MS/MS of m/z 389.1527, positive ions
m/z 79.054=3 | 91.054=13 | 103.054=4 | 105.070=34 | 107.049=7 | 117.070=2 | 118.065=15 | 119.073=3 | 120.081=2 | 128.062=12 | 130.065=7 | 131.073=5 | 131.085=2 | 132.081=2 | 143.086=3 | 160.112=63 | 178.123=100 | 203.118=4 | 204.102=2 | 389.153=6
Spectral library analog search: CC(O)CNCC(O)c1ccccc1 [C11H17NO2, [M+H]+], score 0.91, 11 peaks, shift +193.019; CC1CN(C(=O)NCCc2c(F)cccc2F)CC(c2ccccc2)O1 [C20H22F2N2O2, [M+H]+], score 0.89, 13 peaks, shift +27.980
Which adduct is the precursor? [M+H]+
Enter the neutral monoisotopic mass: 388.1457
Which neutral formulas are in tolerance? C20H24N2O4S (-0.7 ppm), C17H28ClF3O2S (+0.9 ppm), C21H25O5P (+3.8 ppm); 67 CHNOPSFCl formulas within 5 ppm
Give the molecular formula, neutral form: C20H24N2O4S
Precursor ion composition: C20H25N2O4S+
Main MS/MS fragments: 178.123 C11H16NO+; 160.112 C11H14N+; 105.070 C8H9+
What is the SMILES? CC1CN(C(=O)NCc2ccc(S(C)(=O)=O)cc2)CC(c2ccccc2)O1
MS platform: Orbitrap ID-X
Energy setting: stepped or merged NCE 20/30/60
